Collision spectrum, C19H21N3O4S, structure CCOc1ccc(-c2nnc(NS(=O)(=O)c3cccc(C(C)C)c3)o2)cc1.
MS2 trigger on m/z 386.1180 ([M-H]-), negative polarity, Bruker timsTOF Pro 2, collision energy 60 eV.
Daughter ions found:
{103.968   8%; 119.086   17%; 135.081   8%; 159.093   9%; 183.049   14%; 207.024   77%; 208.031   46%; 223.055   100%}
CCS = 201.6
